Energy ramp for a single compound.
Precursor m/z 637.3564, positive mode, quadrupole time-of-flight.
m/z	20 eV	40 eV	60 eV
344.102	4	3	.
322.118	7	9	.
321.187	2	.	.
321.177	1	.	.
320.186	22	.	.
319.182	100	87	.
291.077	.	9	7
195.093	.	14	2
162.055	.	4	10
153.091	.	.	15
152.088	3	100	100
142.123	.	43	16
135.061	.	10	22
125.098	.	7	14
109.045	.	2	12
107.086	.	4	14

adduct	[2M+H]+
formula	C18H23FN2O2
smiles	O=C(NC1CC1c1cccc(F)c1)NC1CCCC2OCCC12
